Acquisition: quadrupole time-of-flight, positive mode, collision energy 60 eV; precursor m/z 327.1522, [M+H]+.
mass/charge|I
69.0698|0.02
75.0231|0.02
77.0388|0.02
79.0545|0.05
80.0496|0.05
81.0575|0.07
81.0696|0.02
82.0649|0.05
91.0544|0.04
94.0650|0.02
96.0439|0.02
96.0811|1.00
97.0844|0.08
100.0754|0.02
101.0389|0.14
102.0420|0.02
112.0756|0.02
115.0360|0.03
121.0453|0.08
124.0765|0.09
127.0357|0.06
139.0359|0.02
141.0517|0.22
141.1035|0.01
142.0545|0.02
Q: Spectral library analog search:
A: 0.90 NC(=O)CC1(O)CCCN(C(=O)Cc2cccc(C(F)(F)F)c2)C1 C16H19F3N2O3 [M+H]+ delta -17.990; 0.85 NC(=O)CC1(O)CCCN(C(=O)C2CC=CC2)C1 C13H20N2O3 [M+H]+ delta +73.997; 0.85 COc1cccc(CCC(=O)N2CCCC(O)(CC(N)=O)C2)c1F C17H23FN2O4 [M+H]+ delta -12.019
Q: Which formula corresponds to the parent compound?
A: C16H20F2N2O3
Q: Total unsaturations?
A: 7
Q: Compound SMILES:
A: NC(=O)CC1(O)CCCN(C(=O)CCc2cccc(F)c2F)C1
